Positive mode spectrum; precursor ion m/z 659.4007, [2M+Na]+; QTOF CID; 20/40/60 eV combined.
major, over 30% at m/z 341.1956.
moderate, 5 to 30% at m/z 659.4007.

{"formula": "C17H26N4O2"}
